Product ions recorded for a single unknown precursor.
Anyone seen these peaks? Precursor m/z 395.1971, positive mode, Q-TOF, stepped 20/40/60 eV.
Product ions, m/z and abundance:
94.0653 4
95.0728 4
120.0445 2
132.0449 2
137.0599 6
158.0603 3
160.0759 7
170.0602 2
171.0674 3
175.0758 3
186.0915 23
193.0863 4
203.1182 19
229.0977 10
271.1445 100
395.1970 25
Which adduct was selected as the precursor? [M+H]+
Anyone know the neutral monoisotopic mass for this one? 394.1893
Formula, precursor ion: C23H27N2O4+
Give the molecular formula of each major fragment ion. 271.1445 C16H19N2O2+; 203.1182 C12H15N2O+; 186.0915 C12H12NO+
Deduce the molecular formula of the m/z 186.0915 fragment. C12H12NO+
To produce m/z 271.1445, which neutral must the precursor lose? C7H8O2
Which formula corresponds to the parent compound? C23H26N2O4
How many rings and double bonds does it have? 12
Which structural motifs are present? amide; methoxy; benzene ring; piperidine
SMILES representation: COc1ccc(OCCCC(=O)N2CCC(c3nc4ccccc4o3)CC2)cc1
